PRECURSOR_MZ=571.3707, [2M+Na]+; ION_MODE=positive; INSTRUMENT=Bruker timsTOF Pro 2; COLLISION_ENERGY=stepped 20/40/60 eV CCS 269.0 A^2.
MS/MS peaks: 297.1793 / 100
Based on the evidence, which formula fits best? C14H22N6
